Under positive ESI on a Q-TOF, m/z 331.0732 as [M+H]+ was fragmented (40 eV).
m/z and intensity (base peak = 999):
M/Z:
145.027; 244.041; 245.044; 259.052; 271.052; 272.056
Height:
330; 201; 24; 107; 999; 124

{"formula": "C14H13F3N2O2S", "fragments": "271.052 C12H10F3N2S+, 244.041 C11H9F3NS+, 145.027 C7H4F3+", "smiles": "COCC(=O)Nc1nc(C)c(Cc2ccc(F)c(F)c2F)s1"}
